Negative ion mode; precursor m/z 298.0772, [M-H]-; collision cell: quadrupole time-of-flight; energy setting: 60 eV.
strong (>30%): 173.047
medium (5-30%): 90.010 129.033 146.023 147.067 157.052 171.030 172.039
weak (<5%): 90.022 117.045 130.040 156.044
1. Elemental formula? C14H13N5OS
2. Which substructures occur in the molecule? amide; nitrile; pyrazole; thiazole
3. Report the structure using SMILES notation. N#Cc1c(C2CC2)n[nH]c1NC(=O)c1csc(C2CC2)n1
